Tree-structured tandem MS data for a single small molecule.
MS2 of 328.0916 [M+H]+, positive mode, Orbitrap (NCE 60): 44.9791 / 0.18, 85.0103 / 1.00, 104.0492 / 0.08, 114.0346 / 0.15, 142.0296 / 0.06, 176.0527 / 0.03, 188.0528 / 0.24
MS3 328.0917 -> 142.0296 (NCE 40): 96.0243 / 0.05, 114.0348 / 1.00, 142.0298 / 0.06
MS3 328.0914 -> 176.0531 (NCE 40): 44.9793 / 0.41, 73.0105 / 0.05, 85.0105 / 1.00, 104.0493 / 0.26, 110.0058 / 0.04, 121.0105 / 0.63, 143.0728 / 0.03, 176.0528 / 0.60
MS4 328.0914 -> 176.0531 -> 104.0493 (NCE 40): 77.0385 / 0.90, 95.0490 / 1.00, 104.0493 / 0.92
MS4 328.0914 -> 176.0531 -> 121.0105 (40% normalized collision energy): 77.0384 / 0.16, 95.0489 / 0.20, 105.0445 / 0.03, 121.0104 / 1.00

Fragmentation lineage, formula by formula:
C17H15FN3OS+ -(C7H5FN2O)-> C10H10NS+ -(C3H5N)-> C7H5S+
Q: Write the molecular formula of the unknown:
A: C17H14FN3OS
Q: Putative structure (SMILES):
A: O=C(NCCc1csc(-c2ccccc2)n1)c1ccc(F)cn1
